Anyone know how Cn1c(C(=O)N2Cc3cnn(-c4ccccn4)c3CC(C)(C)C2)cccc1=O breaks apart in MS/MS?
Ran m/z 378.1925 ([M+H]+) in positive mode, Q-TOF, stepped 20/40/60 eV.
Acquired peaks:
m/z (Th)  Intensity  Ion
108.0451  11  C6H6NO+
110.0607  7  C6H8NO+
136.0399  4  C7H6NO2+
145.0768  8  C9H9N2+
157.0640  3
158.0718  4  C9H8N3+
172.0875  31  C10H10N3+
191.0820  4  C10H11N2O2+
214.1344  3  C13H16N3+
226.1346  3  C14H16N3+
241.1453  7  C14H17N4+
378.1934  100  C21H24N5O2+
